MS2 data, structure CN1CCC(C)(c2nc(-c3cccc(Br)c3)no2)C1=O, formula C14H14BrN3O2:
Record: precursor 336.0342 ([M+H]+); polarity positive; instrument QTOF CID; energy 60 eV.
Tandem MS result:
# +++ (30-100%)
112.0764 [C6H10NO+]	84.0811 [C5H10N+]
# ++ (5-30%)
94.0660 [C6H8N+]	68.0502 [C4H6N+]
# + (0-5%)
185.0731 [C11H9N2O+]	156.9471	131.0521	93.0702	81.0348 [C5H5O+]	70.0627
CCS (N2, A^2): 171.3
